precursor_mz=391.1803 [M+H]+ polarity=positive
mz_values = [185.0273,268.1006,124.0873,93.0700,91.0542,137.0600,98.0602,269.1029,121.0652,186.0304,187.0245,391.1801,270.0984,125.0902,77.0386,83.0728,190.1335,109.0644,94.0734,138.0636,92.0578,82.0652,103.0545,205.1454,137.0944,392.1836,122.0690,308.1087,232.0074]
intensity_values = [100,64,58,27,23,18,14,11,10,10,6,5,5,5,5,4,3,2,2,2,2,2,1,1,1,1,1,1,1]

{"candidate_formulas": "C19H26N4O3S (+1.2 ppm), C11H30N6O5S2 (+2.9 ppm), C10H27ClN8O6 (-3.0 ppm), C17H31N2O4PS (-3.1 ppm), C16H30N4O3S2 (-7.5 ppm); 105 CHNOPSFCl formulas within 10 ppm", "formula": "C19H26N4O3S", "precursor_ion": "C19H27N4O3S+", "smiles": "COc1ccc(C)cc1S(=O)(=O)N1CCCCC1c1nnc2n1CCCC2", "instrument": "Bruker timsTOF Pro 2", "collision_energy": "40 eV", "ccs": "188.2"}
